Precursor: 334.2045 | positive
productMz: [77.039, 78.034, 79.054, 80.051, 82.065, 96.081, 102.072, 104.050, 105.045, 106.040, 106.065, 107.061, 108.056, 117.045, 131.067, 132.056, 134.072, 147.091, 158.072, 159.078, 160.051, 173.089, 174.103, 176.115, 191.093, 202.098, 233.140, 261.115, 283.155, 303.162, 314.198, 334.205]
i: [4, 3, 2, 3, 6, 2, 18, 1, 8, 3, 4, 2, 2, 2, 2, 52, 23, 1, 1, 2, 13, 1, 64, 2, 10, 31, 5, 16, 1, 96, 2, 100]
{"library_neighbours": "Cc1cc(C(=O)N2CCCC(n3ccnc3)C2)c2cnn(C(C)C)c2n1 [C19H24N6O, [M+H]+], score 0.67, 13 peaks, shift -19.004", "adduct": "[M+H]+", "candidate_formulas": "C17H24FN5O (+2.2 ppm), C16H29ClFN3O (-3.3 ppm), C16H28FNO5 (+6.2 ppm); 18 CHNOPSFCl formulas within 10 ppm", "formula": "C17H24FN5O", "fragments": "303.162 C16H20FN4O+, 261.115 C13H14FN4O+, 202.098 C11H12N3O+, 174.103 C10H12N3+, 160.051 C8H6N3O+, 134.072 C7H8N3+, 132.056 C7H6N3+, 102.072 C5H9FN+", "groups": "amide, secondary amine, pyridine, pyrrolidine, pyrazole", "smiles": "CNCC1CC(F)CN1C(=O)c1cc(C)nc2c1cnn2C(C)C", "instrument": "Bruker timsTOF Pro 2", "collision_energy": "20/40/60 eV combined", "ccs": "189.0"}
